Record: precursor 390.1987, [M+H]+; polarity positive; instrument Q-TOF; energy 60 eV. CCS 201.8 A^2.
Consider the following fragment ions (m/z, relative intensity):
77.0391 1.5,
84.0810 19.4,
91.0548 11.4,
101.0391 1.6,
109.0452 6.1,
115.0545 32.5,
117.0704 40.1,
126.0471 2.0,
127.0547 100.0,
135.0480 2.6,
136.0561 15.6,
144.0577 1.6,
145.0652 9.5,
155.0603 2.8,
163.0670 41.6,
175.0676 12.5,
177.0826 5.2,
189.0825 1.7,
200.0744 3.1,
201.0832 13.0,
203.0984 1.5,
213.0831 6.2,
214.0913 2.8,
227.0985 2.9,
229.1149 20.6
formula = C24H24FN3O
rdbe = 14
smiles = c1cccc(C2CC2C(=O)N2CCCCC2c2nc(-c3cccc(F)c3)c[nH]2)c1
